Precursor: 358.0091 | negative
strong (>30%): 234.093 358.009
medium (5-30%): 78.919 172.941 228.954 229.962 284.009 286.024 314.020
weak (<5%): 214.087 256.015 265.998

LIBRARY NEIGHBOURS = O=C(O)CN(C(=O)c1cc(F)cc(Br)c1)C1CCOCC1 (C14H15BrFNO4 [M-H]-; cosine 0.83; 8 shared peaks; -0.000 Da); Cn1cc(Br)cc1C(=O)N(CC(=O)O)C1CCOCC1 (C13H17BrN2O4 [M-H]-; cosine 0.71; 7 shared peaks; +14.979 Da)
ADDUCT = [M-H]-
FORMULA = C14H15BrFNO4
FRAGMENTS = 314.020 C13H14BrFNO2-; 234.093 C13H13FNO2-; 229.962 C8H6BrFNO-; 172.941 C6H3BrF-; 78.919 Br-
DIAGNOSTIC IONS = 78.919 = bromide
SMILES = O=C(O)CN(C(=O)c1ccc(Br)c(F)c1)C1CCOCC1
INSTRUMENT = Bruker timsTOF Pro 2
COLLISION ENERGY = 20 eV
CCS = 174.8
